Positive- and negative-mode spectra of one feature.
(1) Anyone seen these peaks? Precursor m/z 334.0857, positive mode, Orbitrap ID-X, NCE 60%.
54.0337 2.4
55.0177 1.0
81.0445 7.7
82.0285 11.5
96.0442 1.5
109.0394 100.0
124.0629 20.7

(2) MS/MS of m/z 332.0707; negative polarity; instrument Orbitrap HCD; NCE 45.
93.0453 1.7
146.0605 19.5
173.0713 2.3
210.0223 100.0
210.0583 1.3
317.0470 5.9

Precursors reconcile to 333.0784 from 334.0857 as [M+H]+; 333.0780 from 332.0707 as [M-H]-.
1. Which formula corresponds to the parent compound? C15H15N3O4S
2. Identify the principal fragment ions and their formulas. from the [M+H]+ precursor, 124.0629 C6H8N2O+, 109.0394 C5H5N2O+, 81.0445 C4H5N2+
3. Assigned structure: COc1ccc(NS(=O)(=O)c2ccc3c(c2)CC(=O)N3C)cn1
